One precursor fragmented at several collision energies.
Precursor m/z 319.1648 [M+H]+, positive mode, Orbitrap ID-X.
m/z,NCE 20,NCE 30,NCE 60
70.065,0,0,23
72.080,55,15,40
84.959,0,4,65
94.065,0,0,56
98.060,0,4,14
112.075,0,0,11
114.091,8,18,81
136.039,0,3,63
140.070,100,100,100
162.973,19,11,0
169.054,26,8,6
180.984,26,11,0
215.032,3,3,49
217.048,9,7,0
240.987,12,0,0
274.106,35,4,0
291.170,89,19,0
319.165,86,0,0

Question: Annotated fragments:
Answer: 291.170 C16H23N2O3+; 274.106 C15H16NO4+; 140.070 C7H10NO2+; 136.039 C7H6NO2+; 114.091 C6H12NO+; 112.075 C6H10NO+; 98.060 C5H8NO+; 94.065 C6H8N+
Question: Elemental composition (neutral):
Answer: C17H22N2O4
Question: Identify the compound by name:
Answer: 3-(4-morpholinyl)-1-(2-propoxyphenyl)-2,5-pyrrolidinedione
Question: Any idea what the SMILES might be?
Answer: CCCOc1ccccc1N1C(=O)CC(N2CCOCC2)C1=O
